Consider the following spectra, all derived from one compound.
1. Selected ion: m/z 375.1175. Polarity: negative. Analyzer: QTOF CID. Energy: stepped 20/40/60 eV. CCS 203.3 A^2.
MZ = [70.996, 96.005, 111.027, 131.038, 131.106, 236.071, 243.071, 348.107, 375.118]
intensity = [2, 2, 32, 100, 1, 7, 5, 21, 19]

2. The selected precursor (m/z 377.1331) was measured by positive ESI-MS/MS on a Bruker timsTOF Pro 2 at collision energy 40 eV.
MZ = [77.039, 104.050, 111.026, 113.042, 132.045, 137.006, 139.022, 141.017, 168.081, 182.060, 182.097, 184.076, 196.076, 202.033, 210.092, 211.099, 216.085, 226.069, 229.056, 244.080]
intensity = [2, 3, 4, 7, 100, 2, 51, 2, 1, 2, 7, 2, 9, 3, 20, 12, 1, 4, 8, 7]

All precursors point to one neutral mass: 376.1248 from 375.1175 as [M-H]-, 376.1258 from 377.1331 as [M+H]+.
- Formula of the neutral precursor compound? C22H20N2O2S
- Main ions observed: from the [M+H]+ precursor, 211.099 C14H13NO+; 210.092 C14H12NO+; 196.076 C13H10NO+; 139.022 C7H7OS+; 132.045 C8H6NO+
- Assigned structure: Cc1sc(C(=O)Nc2ccccc2COc2ccc(CC#N)cc2)cc1C
